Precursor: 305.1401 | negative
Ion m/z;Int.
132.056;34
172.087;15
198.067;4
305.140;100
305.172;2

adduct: [M-H]-
neutral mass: 306.1481
formula: C18H18N4O
precursor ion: C18H17N4O-
smiles: Cc1cc(NC2CCC(=O)NC2c2ccccc2)ncc1C#N
instrument: Orbitrap ID-X
collision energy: NCE 20%
